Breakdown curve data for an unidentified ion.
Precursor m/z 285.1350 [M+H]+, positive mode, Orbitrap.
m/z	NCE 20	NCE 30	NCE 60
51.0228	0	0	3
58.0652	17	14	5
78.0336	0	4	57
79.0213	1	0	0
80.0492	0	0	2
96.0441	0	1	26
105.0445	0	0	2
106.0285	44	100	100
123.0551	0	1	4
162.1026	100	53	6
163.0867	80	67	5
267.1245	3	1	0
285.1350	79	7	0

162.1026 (C9H12N3+) is most intense at low collision energy but is overtaken by 106.0285 (C6H4NO+) at high collision energy.
Give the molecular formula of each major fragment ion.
163.0867 C9H11N2O+, 162.1026 C9H12N3+, 106.0285 C6H4NO+, 78.0336 C5H4N+, 58.0652 C3H8N+
From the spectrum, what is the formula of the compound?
C15H16N4O2
Best-matching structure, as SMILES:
CC(CNC(=O)c1cccnc1)NC(=O)c1cccnc1
What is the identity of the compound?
Nicaraven
